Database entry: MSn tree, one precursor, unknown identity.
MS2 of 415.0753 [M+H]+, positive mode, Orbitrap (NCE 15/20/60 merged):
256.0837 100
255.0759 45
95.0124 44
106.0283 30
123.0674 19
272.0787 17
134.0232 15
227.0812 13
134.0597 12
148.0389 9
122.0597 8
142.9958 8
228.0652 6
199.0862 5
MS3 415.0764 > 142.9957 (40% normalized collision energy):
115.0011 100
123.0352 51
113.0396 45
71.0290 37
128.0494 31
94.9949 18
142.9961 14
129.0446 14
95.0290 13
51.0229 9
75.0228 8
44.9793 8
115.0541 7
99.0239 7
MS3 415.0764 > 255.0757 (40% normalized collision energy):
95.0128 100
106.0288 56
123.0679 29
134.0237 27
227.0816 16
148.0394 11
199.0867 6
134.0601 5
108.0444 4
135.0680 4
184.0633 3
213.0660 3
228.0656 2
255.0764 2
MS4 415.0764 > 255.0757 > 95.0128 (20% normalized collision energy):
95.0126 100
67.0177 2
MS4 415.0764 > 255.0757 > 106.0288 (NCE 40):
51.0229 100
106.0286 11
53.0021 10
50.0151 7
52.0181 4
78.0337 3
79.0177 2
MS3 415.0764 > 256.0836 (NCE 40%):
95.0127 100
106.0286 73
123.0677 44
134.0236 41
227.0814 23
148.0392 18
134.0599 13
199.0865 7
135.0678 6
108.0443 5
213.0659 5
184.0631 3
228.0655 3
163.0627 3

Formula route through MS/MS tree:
C20H16FN2O5S+ -(C14H12N2O4)-> C6H4FOS+
C20H16FN2O5S+ -(C6H5FO2S)-> C14H11N2O3+ -(C8H7NO2)-> C6H4NO+
C20H16FN2O5S+ -(C6H4FO2S)-> C14H12N2O3+
formula: C20H15FN2O5S
smiles: c1cc(F)ccc1S(=O)(=O)c1nc(-c2ccco2)oc1Nc1ccc(OC)cc1
